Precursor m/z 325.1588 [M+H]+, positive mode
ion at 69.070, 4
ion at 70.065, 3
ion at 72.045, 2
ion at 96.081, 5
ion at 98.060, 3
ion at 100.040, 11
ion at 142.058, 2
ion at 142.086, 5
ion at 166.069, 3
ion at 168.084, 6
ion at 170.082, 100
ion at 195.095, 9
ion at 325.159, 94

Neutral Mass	324.1508
Formula	C16H24N2O3S
Smiles	CC1CC(N2CCOC(c3nc(C(C)(C)C)cs3)C2)C(=O)O1
Instrument	Bruker timsTOF Pro 2
Collision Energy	20/40/60 eV combined
Ccs	170.3
